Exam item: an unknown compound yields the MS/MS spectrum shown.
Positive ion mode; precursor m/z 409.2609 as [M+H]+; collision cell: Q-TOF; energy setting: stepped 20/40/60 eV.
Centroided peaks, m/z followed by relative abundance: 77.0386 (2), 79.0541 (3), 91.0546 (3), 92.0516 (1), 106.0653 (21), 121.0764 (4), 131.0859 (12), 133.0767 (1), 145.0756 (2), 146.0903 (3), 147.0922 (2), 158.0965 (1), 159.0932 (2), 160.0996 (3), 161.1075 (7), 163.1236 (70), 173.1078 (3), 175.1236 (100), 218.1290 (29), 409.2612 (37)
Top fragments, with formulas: 218.1290 C12H16N3O+; 175.1236 C11H15N2+; 163.1236 C10H15N2+. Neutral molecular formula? C24H32N4O2. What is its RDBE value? 11. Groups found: aniline nitrogen; urea; benzene ring; pyridine; morpholine; pyrrolidine. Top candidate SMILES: Cc1ccc(CNC(=O)N2CCOC(CCc3ccccc3)C2)c(N2CCCC2)n1.
